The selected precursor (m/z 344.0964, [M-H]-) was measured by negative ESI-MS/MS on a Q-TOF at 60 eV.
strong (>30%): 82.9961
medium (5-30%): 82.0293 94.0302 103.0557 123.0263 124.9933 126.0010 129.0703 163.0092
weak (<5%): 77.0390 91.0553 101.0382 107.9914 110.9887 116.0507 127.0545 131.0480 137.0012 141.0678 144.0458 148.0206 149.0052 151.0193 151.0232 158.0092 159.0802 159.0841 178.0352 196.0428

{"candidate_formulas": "C18H19NO4S (+0.6 ppm), C9H24N5O3PS2 (-6.2 ppm), C10H16ClN9O3 (-8.1 ppm); 72 CHNOPSFCl formulas within 10 ppm", "formula": "C18H19NO4S", "smiles": "O=C(NCC1(CO)CCC1c1ccccc1)c1csc(C(=O)O)c1"}
